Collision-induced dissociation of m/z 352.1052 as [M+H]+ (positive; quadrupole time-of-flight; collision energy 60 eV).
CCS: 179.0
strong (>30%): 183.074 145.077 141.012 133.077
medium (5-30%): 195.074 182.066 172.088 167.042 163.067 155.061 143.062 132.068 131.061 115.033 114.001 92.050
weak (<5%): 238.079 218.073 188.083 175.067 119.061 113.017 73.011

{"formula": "C15H15F2N5OS", "smiles": "Cc1csc(NC(=O)NCCc2nc3ccccc3n2C(F)F)n1"}
